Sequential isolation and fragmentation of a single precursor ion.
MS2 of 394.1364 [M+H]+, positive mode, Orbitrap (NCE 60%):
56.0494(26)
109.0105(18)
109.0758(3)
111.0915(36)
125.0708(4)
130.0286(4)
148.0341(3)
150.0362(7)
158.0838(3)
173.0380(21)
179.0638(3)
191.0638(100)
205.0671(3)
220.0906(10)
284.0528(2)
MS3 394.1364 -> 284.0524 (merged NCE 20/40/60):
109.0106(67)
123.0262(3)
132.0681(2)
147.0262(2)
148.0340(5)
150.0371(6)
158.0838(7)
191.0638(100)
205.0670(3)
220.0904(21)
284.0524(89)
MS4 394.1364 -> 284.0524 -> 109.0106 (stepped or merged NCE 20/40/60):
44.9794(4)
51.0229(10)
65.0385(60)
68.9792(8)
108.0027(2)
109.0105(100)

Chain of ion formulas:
C17H24N5O2S2+ -(C6H10N2)-> C11H14N3O2S2+
Q: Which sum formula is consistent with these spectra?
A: C17H23N5O2S2
Q: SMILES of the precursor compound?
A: Cc1nn(CCNS(=O)(=O)c2c(C)nn(C)c2C)c(C)c1-c1ccsc1
